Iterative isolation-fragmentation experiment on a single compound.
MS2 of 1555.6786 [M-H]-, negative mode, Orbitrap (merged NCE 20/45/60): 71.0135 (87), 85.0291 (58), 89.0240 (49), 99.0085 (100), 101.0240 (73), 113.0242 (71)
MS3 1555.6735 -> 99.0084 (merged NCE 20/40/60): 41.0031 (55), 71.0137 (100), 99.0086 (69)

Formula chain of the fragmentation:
C71H111O37- -(C67H108O34)-> C4H3O3-
FORMULA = C71H112O37
NP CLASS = Terpenoids > Triterpenoids > Oleanane triterpenoids
SMILES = CC1OC(OC2C(C)OC(OC(=O)C34CCC(C)(C)CC3C3=CCC5C6(C)CCC(OC7OC(C(=O)O)C(O)C(O)C7OC7OC(CO)C(O)C(O)C7O)C(C)(C=O)C6CCC5(C)C3(C)CC4O)C(OC3OC(C)C(OC4OCC(O)C(OC5OC(CO)C(O)C(O)C5O)C4O)C(O)C3O)C2O)C(O)C(O)C1O
